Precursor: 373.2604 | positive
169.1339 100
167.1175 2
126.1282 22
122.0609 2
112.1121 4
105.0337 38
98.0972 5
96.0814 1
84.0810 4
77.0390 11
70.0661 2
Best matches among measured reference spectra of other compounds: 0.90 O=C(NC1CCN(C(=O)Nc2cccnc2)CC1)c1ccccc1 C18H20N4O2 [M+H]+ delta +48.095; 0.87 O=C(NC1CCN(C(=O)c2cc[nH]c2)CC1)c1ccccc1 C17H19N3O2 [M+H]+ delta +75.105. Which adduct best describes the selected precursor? [M+H]+. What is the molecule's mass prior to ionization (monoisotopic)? 372.2525. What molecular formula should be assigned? C21H32N4O2. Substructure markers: 105.0337 = benzoyl, 84.0810 = tetrahydropyridinium (piperidine type), 77.0390 = phenyl. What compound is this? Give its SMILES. CN1CCC(CCNC(=O)N2CCC(NC(=O)c3ccccc3)CC2)CC1. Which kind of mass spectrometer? Bruker timsTOF Pro 2. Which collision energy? 60 eV. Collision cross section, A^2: 187.8.
